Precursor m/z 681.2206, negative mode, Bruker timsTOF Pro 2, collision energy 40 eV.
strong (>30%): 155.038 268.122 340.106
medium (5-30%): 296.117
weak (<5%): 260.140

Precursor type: [2M-H]-
Which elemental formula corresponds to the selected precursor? C30H39Cl2N6O8-
Elemental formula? C15H20ClN3O4
RDBE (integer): 7
Groups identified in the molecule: carboxylic acid; amide; pyrimidine; aryl chloride
Which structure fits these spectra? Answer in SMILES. CC(C)c1ncc(Cl)c(C(=O)N(CC(=O)O)C2CCOCC2)n1
